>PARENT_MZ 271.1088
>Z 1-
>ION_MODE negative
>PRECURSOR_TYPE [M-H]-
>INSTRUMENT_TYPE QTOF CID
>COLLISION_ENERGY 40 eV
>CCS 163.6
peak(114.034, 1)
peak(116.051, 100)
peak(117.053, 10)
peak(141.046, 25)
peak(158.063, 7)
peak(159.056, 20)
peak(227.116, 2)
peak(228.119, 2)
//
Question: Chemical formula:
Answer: C15H16N2O3
Question: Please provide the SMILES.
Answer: CC(NC(=O)c1cccc2cc[nH]c12)(C(=O)O)C1CC1
